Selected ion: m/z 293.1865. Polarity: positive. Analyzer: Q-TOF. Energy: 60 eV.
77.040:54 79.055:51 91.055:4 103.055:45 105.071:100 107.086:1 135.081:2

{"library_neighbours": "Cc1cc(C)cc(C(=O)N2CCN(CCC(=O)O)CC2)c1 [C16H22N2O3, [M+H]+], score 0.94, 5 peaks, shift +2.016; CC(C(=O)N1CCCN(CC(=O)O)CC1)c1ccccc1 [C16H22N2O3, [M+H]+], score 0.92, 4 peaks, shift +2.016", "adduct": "[M+H]+", "neutral_mass": "292.1787", "formula": "C16H24N2O3", "precursor_ion": "C16H25N2O3+", "fragments": "105.071 C8H9+; 103.055 C8H7+; 91.055 C7H7+; 79.055 C6H7+; 77.040 C6H5+", "smiles": "COCC1(C(N)=O)CCCN1Cc1cc(C)ccc1OC"}
